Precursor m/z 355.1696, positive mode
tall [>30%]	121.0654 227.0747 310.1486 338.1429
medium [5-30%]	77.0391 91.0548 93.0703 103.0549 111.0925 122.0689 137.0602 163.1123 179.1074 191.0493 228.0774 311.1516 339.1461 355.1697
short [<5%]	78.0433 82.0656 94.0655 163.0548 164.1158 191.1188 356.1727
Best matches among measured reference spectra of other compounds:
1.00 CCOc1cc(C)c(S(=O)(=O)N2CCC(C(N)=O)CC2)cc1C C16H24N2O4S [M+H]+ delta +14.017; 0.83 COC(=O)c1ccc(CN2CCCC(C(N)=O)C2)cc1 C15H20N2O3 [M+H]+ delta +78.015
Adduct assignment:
[M+H]+
Possible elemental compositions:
C25H22O2 (+1.0 ppm), C17H26N2O4S (+2.8 ppm), C14H25ClF2N4O2 (-3.1 ppm), C15H23FN6OS (-4.2 ppm); 61 CHNOPSFCl formulas within 10 ppm
What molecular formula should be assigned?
C17H26N2O4S
Any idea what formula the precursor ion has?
C17H27N2O4S+
Key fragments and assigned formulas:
338.1429 C17H24NO4S+, 310.1486 C16H24NO3S+, 227.0747 C11H15O3S+, 163.1123 C11H15O+, 121.0654 C8H9O+
Structurally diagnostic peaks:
77.0391 = phenyl
Can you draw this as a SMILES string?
c1c(C)c(OCCC)cc(C)c1S(=O)(=O)N1CCC(C(N)=O)CC1
MS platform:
Bruker timsTOF Pro 2
Energy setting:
20/40/60 eV combined
CCS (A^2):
184.7
